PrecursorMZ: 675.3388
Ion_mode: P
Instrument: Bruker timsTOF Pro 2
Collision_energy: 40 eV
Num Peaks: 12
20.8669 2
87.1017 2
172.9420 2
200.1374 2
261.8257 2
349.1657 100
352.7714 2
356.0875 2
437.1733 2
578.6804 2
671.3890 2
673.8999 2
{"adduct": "[2M+Na]+", "formula": "C18H22N4O2", "smiles": "COC1CC(c2nc(C)n[nH]2)N(C(=O)c2cccc3c2CCC3)C1"}
